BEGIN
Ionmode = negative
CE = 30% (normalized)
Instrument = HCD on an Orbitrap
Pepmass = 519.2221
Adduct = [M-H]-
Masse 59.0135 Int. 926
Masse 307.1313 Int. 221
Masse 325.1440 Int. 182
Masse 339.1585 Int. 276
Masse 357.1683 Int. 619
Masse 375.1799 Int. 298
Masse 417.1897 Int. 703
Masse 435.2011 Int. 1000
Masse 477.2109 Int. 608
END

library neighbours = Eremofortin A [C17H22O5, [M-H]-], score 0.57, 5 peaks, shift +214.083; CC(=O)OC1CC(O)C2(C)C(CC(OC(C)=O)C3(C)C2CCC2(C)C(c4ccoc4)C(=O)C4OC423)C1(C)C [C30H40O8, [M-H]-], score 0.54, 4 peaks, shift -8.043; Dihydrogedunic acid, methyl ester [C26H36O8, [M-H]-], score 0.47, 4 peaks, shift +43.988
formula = C27H36O10
fragments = 477.2109 C25H33O9-, 435.2011 C23H31O8-, 417.1897 C23H29O7-, 375.1799 C21H27O6-, 357.1683 C21H25O5-, 339.1585 C21H23O4-, 307.1313 C20H19O3-, 59.0135 C2H3O2-
diagnostic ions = 59.0135 = acetate or sugar cross-ring ion
class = Hydroxysteroids
smiles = COC(=O)C1(C)C(OC(C)=O)CC(OC(C)=O)C2(C)c3c(O)cc(C(C)C)cc3C(O)C(OC(C)=O)C12
